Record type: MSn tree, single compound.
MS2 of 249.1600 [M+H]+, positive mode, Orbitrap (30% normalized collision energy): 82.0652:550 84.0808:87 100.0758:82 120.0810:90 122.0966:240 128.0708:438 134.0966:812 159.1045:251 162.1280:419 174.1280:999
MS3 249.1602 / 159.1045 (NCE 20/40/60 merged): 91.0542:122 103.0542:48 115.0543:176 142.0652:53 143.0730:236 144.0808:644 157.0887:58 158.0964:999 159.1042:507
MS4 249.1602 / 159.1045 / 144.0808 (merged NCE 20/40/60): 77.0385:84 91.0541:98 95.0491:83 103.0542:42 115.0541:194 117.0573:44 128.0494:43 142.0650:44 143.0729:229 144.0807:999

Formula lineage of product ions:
C14H21N2O2+, minus C3H8NO2 gives C11H13N+, minus CH3 gives C10H10N+
- Give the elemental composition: C14H20N2O2
- Inferred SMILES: CCC1CN(C)c2ccccc2CN1CC(=O)O
